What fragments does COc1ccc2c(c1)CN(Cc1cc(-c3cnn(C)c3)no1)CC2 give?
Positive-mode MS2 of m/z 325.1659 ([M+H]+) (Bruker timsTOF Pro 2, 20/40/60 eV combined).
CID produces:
strong (>30%): 176.108 325.166
medium (5-30%): 91.055 134.073 135.082 147.081 149.097 161.084 174.092 202.087
weak (<5%): 108.057 115.055 117.071 119.087 144.082 145.089 160.076 191.094
